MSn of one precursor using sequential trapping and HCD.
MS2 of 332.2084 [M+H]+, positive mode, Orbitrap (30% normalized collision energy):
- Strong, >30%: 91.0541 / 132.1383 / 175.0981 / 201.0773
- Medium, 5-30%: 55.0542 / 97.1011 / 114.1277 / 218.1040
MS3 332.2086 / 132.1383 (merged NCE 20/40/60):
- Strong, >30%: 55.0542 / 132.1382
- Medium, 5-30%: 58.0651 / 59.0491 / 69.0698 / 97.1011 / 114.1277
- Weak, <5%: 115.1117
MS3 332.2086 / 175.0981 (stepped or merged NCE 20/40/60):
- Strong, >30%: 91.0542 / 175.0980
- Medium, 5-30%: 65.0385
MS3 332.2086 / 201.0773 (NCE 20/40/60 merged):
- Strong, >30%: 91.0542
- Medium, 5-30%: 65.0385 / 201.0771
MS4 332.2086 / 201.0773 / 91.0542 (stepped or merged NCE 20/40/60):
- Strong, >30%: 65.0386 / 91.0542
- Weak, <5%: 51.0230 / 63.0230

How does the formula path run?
C17H26N5O2+, minus C10H8N4O gives C7H18NO+
C17H26N5O2+, minus C8H15NO2 gives C9H11N4+
C17H26N5O2+, minus C7H17NO gives C10H9N4O+, minus C3H2N4O gives C7H7+
Deduce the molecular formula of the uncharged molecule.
C17H25N5O2
Enter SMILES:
CCC(CC)(CO)CNC(=O)Nc1ncn(Cc2ccccc2)n1
